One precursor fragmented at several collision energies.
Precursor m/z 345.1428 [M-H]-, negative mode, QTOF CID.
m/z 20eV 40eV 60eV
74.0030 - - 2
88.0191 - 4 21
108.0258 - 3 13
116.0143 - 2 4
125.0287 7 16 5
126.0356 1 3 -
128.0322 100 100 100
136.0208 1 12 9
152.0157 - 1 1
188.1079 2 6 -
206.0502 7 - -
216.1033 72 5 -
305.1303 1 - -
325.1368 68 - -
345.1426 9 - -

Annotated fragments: 325.1368 C19H18FN2O2-, 216.1033 C13H14NO2-, 136.0208 C7H3FNO-, 128.0322 C6H4F2N-, 108.0258 C6H3FN-, 88.0191 C6H2N-. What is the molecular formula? C19H20F2N2O2. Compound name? N-(2,6-difluorophenyl)-N'-(1-phenylpropyl)butanediamide. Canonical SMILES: CCC(NC(=O)CCC(=O)Nc1c(F)cccc1F)c1ccccc1.
